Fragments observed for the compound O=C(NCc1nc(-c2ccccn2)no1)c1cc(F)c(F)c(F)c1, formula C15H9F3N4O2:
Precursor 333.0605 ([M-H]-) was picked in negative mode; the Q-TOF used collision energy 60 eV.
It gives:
90.9992   7
111.0056   100
131.0119   84
159.0066   3
